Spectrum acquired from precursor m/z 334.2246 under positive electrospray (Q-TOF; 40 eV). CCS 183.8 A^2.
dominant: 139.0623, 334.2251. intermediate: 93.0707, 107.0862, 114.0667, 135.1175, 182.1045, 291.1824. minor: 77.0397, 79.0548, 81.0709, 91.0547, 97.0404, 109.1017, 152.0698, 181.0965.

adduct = [M+H]+
neutral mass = 333.2165
precursor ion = C17H28N5O2+
fragments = 291.1824 C15H23N4O2+, 182.1045 C7H12N5O+, 139.0623 C5H7N4O+, 135.1175 C10H15+, 107.0862 C8H11+, 93.0707 C7H9+, 79.0548 C6H7+
formula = C17H27N5O2
rdbe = 7
groups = amide; lactam
smiles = CN(Cc1nnc2n1CCNC2=O)C(=O)CCCC1CCCCC1
